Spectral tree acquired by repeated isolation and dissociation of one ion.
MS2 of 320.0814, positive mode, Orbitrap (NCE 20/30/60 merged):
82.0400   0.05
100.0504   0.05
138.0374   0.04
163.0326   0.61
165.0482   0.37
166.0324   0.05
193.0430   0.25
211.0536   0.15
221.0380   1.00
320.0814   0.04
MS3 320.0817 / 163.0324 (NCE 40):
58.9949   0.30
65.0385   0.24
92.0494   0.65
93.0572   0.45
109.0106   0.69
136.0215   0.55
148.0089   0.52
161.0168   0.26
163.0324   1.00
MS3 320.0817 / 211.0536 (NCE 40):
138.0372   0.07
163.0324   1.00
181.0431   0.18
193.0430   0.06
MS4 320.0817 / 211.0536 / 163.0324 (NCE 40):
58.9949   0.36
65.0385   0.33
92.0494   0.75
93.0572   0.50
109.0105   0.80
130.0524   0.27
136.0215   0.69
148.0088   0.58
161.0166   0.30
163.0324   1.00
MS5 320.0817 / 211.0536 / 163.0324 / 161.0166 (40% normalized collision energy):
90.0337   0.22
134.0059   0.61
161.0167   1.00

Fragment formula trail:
C13H14N5O3S+, minus C5H7N3O3 gives C8H7N2S+
Adduct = [M+H]+
Formula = C13H13N5O3S
Name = 2-{5,6-dimethyl-4-oxo-3H,4H-thieno[2,3-d]pyrimidin-3-yl}-N-(3-methyl-1,2,4-oxadiazol-5-yl)acetamide
Smiles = Cc1noc(NC(=O)Cn2cnc3sc(C)c(C)c3c2=O)n1
